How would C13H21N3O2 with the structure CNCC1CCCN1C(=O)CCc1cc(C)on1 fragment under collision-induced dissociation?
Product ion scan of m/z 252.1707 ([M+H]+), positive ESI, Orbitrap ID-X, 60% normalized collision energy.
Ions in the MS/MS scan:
<pre>
m=84.080;h=1.00 (C5H10N+),
m=138.091;h=0.75 (C8H12NO+),
m=43.018;h=0.33 (C2H3O+),
m=138.055;h=0.28 (C7H8NO2+),
m=110.060;h=0.26 (C6H8NO+),
m=136.087;h=0.23,
m=55.018;h=0.16 (C3H3O+),
m=55.054;h=0.15 (C4H7+),
m=56.049;h=0.12 (C3H6N+),
m=68.049;h=0.10 (C4H6N+),
m=82.065;h=0.07 (C5H8N+),
m=96.044;h=0.07 (C5H6NO+),
m=221.128;h=0.05 (C12H17N2O2+),
m=54.034;h=0.05 (C3H4N+),
m=196.108;h=0.05 (C9H14N3O2+),
m=137.095;h=0.04
</pre>
